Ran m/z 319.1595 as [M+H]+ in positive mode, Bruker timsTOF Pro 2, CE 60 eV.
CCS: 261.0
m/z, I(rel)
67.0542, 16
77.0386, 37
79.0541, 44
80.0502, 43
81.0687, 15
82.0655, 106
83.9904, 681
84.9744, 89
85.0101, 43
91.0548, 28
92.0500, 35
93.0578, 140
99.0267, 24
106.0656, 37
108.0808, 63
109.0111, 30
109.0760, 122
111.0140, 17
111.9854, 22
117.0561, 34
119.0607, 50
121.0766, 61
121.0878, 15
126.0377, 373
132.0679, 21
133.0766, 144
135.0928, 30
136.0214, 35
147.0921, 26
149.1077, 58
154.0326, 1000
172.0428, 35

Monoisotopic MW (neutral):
318.1514
Precursor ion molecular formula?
C16H23N4OS+
To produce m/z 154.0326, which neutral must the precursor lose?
C9H15N3
Formula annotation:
C16H22N4OS
Tentative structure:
C1(c2cn(C)nc2C)CCCN1C(=O)c1csc(C(C)C)n1
Substance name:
4-[2-(1,3-dimethyl-1H-pyrazol-4-yl)pyrrolidine-1-carbonyl]-2-(propan-2-yl)-1,3-thiazole
